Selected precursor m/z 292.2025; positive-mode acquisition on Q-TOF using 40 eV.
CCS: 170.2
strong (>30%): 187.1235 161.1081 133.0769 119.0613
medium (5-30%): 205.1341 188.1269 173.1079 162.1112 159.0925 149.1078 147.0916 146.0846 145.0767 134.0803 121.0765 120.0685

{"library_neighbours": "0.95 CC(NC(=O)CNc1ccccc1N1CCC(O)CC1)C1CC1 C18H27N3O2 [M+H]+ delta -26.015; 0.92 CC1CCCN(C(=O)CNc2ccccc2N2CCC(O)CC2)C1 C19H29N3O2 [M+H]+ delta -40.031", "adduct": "[M+H]+", "neutral_mass": "291.1947", "candidate_formulas": "C9H25N9S (-0.5 ppm), C16H25N3O2 (+1.9 ppm), C13H26FN3O3 (-2.0 ppm), C9H22FN9O (+7.2 ppm), C13H29N3O2S (-9.7 ppm); 8 CHNOPSFCl formulas within 10 ppm", "formula": "C16H25N3O2", "precursor_ion": "C16H26N3O2+", "fragments": "187.1235 C12H15N2+; 173.1079 C11H13N2+; 161.1081 C10H13N2+; 147.0916 C9H11N2+; 146.0846 C9H10N2+; 133.0769 C8H9N2+; 120.0685 C7H8N2+; 119.0613 C7H7N2+", "smiles": "N1(c2ccccc2NCC(=O)NCCC)CCC(O)CC1"}
